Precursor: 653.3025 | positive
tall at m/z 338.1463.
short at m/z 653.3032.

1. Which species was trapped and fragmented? [2M+Na]+
2. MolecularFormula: C15H20F3N3O
3. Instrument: Bruker timsTOF Pro 2
4. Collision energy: 20 eV
5. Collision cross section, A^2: 268.0
